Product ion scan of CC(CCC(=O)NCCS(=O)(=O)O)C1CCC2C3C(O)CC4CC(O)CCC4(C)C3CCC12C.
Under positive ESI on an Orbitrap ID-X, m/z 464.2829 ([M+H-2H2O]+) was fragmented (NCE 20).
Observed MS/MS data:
s [above 30% of base peak]:
126.021, 161.132, 201.163, 208.064, 215.179, 339.268, 464.283
m [5-30%]:
175.148
